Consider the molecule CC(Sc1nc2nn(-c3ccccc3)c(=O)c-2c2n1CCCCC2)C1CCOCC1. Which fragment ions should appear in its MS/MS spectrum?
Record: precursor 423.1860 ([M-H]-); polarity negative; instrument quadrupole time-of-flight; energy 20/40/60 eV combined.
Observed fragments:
- +, <5%: 312.1102
- ++, 5-30%: 241.0201	310.0903
- +++, >30%: 279.1258	311.0981	423.1869
